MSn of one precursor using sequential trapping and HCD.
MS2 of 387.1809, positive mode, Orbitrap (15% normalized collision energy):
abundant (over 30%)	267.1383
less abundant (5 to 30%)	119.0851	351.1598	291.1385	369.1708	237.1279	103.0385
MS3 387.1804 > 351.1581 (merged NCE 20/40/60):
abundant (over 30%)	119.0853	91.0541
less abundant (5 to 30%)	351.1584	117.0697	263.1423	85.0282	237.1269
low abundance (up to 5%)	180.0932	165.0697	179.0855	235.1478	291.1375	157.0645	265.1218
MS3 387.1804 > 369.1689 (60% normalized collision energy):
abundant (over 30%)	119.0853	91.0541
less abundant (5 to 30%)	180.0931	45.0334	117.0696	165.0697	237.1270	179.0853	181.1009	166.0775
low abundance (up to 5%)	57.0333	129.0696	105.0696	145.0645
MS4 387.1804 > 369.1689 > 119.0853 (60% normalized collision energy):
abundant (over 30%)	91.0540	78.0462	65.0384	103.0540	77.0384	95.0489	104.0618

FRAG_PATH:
C22H27O6+ -(H4O2)-> C22H23O4+
C22H27O6+ -(H2O)-> C22H25O5+ -(C13H14O5)-> C9H11+
State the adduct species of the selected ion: [M+H]+
Proposed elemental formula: C22H26O6
Report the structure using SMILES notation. CCc1ccc(Cc2ccc3c(c2)C2(OC3)OC(CO)C(O)C(O)C2O)cc1
Molecule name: Tofogliflozin
